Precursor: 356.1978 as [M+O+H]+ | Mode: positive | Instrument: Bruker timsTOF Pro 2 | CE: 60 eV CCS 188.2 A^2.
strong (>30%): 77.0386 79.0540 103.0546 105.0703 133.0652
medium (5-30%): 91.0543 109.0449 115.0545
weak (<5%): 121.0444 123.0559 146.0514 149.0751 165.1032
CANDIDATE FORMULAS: C14H31Cl2N5 (-0.1 ppm), C13H25N9S (+0.7 ppm), C20H25N3O2 (+2.7 ppm), C12H30ClN7S (-4.7 ppm), C15H25F4N3O (+6.6 ppm); 29 CHNOPSFCl formulas within 10 ppm
FORMULA: C20H25N3O2
DIAGNOSTIC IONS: 91.0543 = benzyl/tropylium, 77.0386 = phenyl
SMILES: COc1cccc2c1C(C(=O)NCc1cnn(CC3CCC3)c1)CC2
NAME: N-{[1-(cyclobutylmethyl)-1H-pyrazol-4-yl]methyl}-7-methoxy-2,3-dihydro-1H-indene-1-carboxamide
